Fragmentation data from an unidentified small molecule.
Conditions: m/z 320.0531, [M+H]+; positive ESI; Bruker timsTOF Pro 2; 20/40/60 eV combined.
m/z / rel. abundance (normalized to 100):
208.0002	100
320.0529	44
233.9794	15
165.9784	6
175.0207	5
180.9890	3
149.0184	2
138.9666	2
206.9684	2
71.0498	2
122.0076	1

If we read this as [M+H]+, the neutral should be 320.0531 - 1.0073 = 319.0458 Da.
Formula: C14H13N3O2S2, +2.8 ppm, RDBE 10 (one of 76 candidates at 10 ppm).
Top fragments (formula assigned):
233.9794 C9H4N3OS2+, loss of C5H10O
208.0002 C8H6N3S2+, loss of C6H8O2
The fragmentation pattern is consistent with C(=O)(CC1CCCO1)Nc1nc2ccc3scnc3c2s1, formula C14H13N3O2S2.
